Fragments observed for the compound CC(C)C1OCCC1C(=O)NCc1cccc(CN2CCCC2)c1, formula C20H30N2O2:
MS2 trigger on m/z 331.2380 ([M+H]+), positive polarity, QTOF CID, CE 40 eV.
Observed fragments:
strong (>30%): 105.071 [C8H9+]
medium (5-30%): 95.086 [C7H11+] 113.097 [C7H13O+] 120.082 [C8H10N+]
weak (<5%): 77.039 [C6H5+] 79.055 [C6H7+] 93.071 [C7H9+] 103.055 [C8H7+] 331.238 [C20H31N2O2+]
CCS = 173.7
